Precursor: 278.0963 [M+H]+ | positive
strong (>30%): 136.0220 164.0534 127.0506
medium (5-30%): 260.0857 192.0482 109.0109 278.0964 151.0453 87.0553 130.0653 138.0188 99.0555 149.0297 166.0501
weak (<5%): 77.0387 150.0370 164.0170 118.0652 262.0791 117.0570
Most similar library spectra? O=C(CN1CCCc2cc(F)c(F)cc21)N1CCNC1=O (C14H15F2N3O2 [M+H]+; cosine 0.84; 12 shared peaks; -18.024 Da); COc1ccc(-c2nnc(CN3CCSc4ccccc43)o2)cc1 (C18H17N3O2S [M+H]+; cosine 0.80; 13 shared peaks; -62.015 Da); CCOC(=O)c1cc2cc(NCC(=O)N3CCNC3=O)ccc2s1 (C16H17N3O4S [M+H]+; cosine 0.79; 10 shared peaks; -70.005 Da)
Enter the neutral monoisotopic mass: 277.0885
Possible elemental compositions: C8H18F2NO5P (-0.2 ppm), C7H14F3N3O5 (+1.7 ppm), C13H15N3O2S (+1.9 ppm); 31 CHNOPSFCl formulas within 10 ppm
Which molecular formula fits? C13H15N3O2S
Label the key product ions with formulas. 260.0857 C13H14N3OS+, 192.0482 C10H10NOS+, 164.0534 C9H10NS+, 136.0220 C7H6NS+, 127.0506 C5H7N2O2+
Identify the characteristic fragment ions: 77.0387 = phenyl
Structural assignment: O=C(CN1CCSc2ccccc21)N1CCNC1=O
Instrument: Bruker timsTOF Pro 2
Energy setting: 20/40/60 eV combined
Collision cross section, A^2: 158.7
